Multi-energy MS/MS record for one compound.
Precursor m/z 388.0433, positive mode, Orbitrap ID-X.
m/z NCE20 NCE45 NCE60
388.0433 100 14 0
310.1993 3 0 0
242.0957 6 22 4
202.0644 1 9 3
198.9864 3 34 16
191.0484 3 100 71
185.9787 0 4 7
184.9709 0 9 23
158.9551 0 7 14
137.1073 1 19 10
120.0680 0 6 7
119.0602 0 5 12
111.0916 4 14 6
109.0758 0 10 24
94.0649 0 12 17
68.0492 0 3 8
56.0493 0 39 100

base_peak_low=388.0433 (C13H19BrN5O2S+); base_peak_high=56.0493 (C3H6N+)
- Ion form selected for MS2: [M+H]+
- MS2 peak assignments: 242.0957 C10H16N3O2S+; 198.9864 C7H8BrN2+; 184.9709 C6H6BrN2+; 158.9551 C4H4BrN2+; 119.0602 C7H7N2+; 111.0916 C6H11N2+; 109.0758 C6H9N2+; 94.0649 C6H8N+
- Write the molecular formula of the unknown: C13H18BrN5O2S
- Elucidated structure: CCn1cc(S(=O)(=O)N2CC(Cn3cc(Br)cn3)C2)nc1C
